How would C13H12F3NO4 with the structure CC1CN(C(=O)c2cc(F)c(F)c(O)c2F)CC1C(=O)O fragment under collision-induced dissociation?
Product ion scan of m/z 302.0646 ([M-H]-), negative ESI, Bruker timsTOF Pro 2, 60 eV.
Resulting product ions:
>30%	127.0004 99.0051 78.9992
5-30%	106.9939
<5%	145.9970
CCS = 163.0
